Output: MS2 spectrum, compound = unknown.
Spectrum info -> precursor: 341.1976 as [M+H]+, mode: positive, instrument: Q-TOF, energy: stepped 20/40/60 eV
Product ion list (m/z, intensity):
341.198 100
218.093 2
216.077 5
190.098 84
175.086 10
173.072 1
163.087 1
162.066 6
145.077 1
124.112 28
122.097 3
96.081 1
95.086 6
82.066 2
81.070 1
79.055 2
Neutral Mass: 340.1899
Precursor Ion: C19H25N4O2+
Fragments: 216.077 C11H10N3O2+; 190.098 C10H12N3O+; 175.086 C10H11N2O+; 162.066 C8H8N3O+; 124.112 C8H14N+; 95.086 C7H11+
Formula: C19H24N4O2
Rdbe: 10
Groups: secondary amine, pyridine, pyrrolidine
Smiles: Cc1cc(=O)c(-c2noc(C34CCCCC3NCC4)n2)c2n1CCC2
Name: rac-8-{5-[(3aR,7aS)-octahydro-1H-indol-3a-yl]-1,2,4-oxadiazol-3-yl}-5-methyl-1,2,3,7-tetrahydroindolizin-7-one
